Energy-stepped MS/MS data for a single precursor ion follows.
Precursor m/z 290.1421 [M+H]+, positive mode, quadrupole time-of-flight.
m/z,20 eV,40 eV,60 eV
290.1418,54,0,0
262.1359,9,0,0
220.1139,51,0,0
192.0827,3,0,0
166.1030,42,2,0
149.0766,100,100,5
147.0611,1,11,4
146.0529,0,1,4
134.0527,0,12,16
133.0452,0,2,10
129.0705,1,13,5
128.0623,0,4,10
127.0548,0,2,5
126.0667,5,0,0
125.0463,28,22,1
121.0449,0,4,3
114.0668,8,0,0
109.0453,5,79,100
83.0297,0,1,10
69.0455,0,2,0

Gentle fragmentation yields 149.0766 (C10H10F+) as the main ion, while stronger fragmentation makes 109.0453 (C7H6F+) the main ion.
1. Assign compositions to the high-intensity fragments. 220.1139 C13H15FNO+, 166.1030 C10H13FN+, 149.0766 C10H10F+, 147.0611 C10H8F+, 134.0527 C9H7F+, 133.0452 C9H6F+, 125.0463 C4H5N4O+, 109.0453 C7H6F+
2. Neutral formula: C14H16FN5O
3. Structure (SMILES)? O=C(CCc1nn[nH]n1)N1CCCC1c1cccc(F)c1
4. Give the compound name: 1-[2-(3-fluorophenyl)pyrrolidin-1-yl]-3-(2H-1,2,3,4-tetrazol-5-yl)propan-1-one
